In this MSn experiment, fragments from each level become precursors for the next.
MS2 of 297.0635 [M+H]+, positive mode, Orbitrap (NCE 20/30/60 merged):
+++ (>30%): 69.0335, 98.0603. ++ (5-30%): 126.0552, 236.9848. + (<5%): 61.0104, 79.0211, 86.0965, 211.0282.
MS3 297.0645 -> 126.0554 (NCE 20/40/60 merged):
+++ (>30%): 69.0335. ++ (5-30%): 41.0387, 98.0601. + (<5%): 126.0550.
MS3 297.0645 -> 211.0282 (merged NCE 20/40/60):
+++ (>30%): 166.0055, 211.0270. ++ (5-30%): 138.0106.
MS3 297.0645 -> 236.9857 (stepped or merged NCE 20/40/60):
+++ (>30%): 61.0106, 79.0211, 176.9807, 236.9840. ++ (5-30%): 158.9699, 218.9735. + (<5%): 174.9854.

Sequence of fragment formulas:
C13H14ClN2O4+ -(C7H6ClNO2)-> C6H8NO2+
C13H14ClN2O4+ -(C4H6O2)-> C9H8ClN2O2+
C13H14ClN2O4+ -(H12O3)-> C13H2ClN2O+
{"formula": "C13H13ClN2O4", "smiles": "O=C(CNC(=O)C1CC1)Nc1ccc(Cl)c(C(=O)O)c1"}
